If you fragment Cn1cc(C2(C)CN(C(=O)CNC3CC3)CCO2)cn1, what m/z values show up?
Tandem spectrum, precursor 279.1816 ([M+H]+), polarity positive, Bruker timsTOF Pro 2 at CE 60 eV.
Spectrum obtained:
70.067 60.0% <C4H8N+>; 80.050 48.8% <C5H6N+>; 81.058 35.2% <C5H7N+>; 92.050 38.2% <C6H6N+>; 94.066 49.3% <C6H8N+>; 95.062 100.0% <C5H7N2+>; 109.077 71.2% <C6H9N2+>; 119.061 41.5% <C7H7N2+>; 123.093 44.2% <C7H11N2+>; 136.087 36.3% <C7H10N3+>; 137.094 57.1%
Ion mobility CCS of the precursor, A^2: 162.9
